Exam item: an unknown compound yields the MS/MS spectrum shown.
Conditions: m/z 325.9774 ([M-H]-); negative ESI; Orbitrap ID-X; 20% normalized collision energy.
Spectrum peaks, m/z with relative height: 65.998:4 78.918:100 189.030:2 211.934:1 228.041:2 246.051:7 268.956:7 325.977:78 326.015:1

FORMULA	C11H10BrN3O4
SMILES	Cn1c(NC(=O)c2ccc(Br)o2)cc(=O)n(C)c1=O
